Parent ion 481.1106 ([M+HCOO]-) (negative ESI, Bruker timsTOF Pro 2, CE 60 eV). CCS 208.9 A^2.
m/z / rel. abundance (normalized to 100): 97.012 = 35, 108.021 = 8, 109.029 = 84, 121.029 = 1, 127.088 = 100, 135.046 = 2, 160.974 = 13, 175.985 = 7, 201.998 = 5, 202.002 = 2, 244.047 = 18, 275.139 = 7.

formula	C20H24N2O5S2
smiles	N(CC1COc2ccccc2O1)C(=O)C1CCCN(S(=O)(=O)c2ccc(C)s2)C1
name	N-[(2,3-dihydro-1,4-benzodioxin-2-yl)methyl]-1-[(5-methylthiophen-2-yl)sulfonyl]piperidine-3-carboxamide
